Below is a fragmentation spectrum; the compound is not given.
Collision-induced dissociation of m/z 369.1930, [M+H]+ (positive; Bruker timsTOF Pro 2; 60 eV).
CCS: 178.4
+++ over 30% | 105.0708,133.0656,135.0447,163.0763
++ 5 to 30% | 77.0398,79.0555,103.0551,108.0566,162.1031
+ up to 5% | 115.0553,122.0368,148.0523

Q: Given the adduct [M+H]+, what is the neutral mass? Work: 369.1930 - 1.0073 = 368.1857 Da.
58 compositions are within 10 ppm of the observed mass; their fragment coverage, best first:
C13H24N10OS +0.5 ppm, 100%
C17H25FN4O4 -0.7 ppm, 100%
C20H24N4O3 +2.4 ppm, 100%
Fragment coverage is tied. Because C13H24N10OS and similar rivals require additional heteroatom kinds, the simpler C20H24N4O3 is chosen (+2.4 ppm; RDBE 11).
Peak-by-peak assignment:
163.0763 C10H11O2+, loss of C10H14N4O
133.0656 C9H9O+, loss of C11H16N4O2
105.0708 C8H9+, loss of C12H16N4O3
103.0551 C8H7+, loss of C12H18N4O3
79.0555 C6H7+, loss of C14H18N4O3
Rough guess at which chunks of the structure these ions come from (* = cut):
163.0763 *C(C)(C)c1ccc2c(c1)OCO2
Match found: C20H24N4O3 / CC(C)(NC(=O)C1CCN(c2ncccn2)CC1)c1ccc2c(c1)OCO2
